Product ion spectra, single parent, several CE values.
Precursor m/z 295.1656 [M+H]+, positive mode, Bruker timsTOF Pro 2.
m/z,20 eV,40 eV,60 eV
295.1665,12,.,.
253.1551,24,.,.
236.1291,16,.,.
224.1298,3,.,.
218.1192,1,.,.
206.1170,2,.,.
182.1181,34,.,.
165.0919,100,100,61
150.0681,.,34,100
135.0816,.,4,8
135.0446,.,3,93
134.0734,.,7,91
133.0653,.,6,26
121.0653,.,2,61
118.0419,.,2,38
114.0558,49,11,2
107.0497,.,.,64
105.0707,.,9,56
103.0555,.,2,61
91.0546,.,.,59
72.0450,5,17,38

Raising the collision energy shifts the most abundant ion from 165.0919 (C10H13O2+) to 150.0681 (C9H10O2+).
Q: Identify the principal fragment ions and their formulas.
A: 253.1551 C13H21N2O3+; 236.1291 C13H18NO3+; 182.1181 C10H16NO2+; 165.0919 C10H13O2+; 150.0681 C9H10O2+; 135.0446 C8H7O2+; 134.0734 C9H10O+; 133.0653 C9H9O+
Q: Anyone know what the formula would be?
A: C15H22N2O4
Q: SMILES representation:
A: COc1ccc(CCNC(=O)CCNC(C)=O)cc1OC
